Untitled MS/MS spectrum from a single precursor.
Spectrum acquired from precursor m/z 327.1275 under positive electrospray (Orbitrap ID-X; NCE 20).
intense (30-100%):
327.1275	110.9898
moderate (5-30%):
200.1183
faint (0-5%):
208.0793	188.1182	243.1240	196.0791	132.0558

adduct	[M+H]+
formula	C17H18N4OS
smiles	N#Cc1cccnc1N1CCC(CNC(=O)c2cccs2)CC1
